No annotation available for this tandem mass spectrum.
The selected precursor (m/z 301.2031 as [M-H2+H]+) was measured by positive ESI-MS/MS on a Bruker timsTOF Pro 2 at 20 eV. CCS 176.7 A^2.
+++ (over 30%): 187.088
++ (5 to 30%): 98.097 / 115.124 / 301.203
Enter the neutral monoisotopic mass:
302.2107
Q: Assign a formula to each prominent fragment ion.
187.088 C11H11N2O+, 115.124 C6H15N2+, 98.097 C6H12N+
Annotate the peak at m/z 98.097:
C6H12N+
The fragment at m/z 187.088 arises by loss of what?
C6H14N2
Which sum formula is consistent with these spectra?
C17H26N4O
How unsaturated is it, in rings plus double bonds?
7
Translate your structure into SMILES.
NCC1CCN(C(=O)NCC2Cc3ccccc3CN2)CC1
